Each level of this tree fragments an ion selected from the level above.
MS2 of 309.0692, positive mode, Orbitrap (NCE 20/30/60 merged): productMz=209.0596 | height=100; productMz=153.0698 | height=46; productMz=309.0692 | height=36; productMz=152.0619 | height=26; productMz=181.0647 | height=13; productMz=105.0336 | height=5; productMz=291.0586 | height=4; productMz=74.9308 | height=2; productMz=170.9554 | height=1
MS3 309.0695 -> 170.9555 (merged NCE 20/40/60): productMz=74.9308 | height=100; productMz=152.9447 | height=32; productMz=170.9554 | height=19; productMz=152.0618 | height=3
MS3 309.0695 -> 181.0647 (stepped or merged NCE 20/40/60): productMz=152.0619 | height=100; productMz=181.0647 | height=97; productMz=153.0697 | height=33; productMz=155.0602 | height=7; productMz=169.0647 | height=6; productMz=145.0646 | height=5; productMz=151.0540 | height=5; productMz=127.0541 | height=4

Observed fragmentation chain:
C17H13N2O2S+ -(C4H4N2OS)-> C13H9O+
Q: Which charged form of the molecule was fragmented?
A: [M+H]+
Q: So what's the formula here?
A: C17H12N2O2S
Q: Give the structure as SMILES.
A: O=C(Nc1nccs1)c1ccc(C(=O)c2ccccc2)cc1
